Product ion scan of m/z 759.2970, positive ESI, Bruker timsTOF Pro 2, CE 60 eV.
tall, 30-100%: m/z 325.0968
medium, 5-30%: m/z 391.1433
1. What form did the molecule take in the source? [2M+Na]+
2. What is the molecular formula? C21H21FN2O3
